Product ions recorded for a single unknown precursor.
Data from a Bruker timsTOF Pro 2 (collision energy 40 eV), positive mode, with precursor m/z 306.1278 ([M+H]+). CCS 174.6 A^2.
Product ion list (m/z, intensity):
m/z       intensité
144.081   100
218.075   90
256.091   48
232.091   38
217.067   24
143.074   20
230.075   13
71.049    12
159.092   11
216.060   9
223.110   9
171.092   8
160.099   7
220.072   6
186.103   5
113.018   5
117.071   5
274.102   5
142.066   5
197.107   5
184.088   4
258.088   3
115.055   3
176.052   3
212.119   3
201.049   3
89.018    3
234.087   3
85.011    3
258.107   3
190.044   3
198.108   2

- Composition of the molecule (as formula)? C15H19N3O2S
- Output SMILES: C(OC)C(O)CSc1n[nH]c(-c2ccc3c(c2)CCC3)n1
